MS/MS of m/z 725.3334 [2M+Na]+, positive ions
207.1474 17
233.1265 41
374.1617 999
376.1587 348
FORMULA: C18H26ClN3O2
GROUPS: amide, urea, benzene ring, aryl chloride
SMILES: O=C(CC1CCCCC1)NCCNC(=O)NCc1ccccc1Cl
INSTRUMENT: Bruker timsTOF Pro 2
COLLISION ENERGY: 60 eV
CCS: 269.3
